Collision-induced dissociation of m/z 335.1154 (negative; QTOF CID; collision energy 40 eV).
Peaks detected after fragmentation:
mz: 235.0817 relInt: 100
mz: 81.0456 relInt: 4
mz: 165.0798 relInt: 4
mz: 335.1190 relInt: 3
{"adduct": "[M-H]-", "formula": "C13H19F3N4OS", "groups": "tertiary amine; urea; piperazine; thiazole; trifluoromethyl", "name": "N-(4-ethyl-5-methyl-1,3-thiazol-2-yl)-4-(2,2,2-trifluoroethyl)piperazine-1-carboxamide", "smiles": "CCc1nc(NC(=O)N2CCN(CC(F)(F)F)CC2)sc1C"}
